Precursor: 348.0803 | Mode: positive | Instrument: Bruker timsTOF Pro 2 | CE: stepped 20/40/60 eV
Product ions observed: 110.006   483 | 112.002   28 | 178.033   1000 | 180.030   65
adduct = [M+H]+
formula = C19H13N3O2S
name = 1-{[5-methyl-2-(thiophen-2-yl)-1,3-oxazol-4-yl]methyl}-4-oxo-1,4-dihydroquinoline-3-carbonitrile
smiles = Cc1oc(-c2cccs2)nc1Cn1cc(C#N)c(=O)c2ccccc21
